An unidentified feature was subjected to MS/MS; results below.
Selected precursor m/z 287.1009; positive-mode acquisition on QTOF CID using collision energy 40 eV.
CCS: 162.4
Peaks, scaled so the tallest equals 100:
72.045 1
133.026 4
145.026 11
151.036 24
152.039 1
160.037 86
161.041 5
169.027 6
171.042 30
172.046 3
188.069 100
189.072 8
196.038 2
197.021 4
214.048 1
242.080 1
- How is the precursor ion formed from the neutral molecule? [M+H]+
- Molecular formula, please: C13H13F3N2O2
- Any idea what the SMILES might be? CCN1C(=O)CC(C(N)=O)C1c1cc(F)c(F)c(F)c1
- Identity: 1-ethyl-5-oxo-2-(3,4,5-trifluorophenyl)pyrrolidine-3-carboxamide
